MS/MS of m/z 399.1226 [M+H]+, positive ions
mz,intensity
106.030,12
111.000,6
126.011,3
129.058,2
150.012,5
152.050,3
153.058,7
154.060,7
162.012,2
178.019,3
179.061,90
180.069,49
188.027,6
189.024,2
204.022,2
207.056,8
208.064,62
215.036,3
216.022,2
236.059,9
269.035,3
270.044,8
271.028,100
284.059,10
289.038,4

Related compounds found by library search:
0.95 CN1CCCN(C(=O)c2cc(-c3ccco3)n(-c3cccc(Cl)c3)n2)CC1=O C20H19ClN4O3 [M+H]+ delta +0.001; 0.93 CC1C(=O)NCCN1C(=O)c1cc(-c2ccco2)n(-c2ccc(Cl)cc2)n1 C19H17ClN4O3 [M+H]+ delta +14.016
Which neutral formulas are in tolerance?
C13H25ClF2O9 (-0.5 ppm), C20H19ClN4O3 (+1.9 ppm), C18H16ClFN8 (-4.3 ppm), C10H23ClN10OS2 (-8.3 ppm), C20H16F2N4O3 (-9.4 ppm); 187 CHNOPSFCl formulas within 10 ppm
Proposed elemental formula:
C20H19ClN4O3
Identify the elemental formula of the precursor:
C20H20ClN4O3+
Note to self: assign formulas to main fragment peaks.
284.059 C15H11ClN3O+; 271.028 C14H8ClN2O2+; 270.044 C14H9ClN3O+; 180.069 C12H8N2+; 111.000 C6H4Cl+; 106.030 C6H4NO+
Structure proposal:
CN1CCCN(C(=O)c2cc(-c3ccco3)n(-c3ccc(Cl)cc3)n2)CC1=O
Name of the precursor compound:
4-[1-(4-chlorophenyl)-5-(furan-2-yl)-1H-pyrazole-3-carbonyl]-1-methyl-1,4-diazepan-2-one
Which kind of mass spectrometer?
Bruker timsTOF Pro 2
CE:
60 eV
CCS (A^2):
193.1
